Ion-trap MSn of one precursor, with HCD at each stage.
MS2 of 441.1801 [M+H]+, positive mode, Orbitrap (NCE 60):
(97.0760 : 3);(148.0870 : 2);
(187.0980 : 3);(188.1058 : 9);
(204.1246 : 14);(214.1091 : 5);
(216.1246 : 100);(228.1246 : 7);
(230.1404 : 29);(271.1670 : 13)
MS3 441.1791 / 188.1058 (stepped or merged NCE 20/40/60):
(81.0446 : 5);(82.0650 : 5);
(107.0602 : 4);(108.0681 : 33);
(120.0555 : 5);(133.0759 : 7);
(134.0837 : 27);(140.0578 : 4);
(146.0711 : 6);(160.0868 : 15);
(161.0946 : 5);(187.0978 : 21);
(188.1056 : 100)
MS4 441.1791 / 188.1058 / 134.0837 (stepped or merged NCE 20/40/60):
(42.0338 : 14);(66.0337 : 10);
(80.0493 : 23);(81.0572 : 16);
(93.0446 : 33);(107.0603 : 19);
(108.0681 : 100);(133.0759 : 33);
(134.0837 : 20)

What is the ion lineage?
C22H26ClN6O2+, minus C12H14ClN2O2 gives C10H12N4+, minus C2H2N2 gives C8H10N2+
{"formula": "C22H25ClN6O2", "smiles": "Cc1cc(C)n(-c2cc(N3CCN(C(=O)COc4ccc(Cl)cc4)CC3)nc(C)n2)n1"}
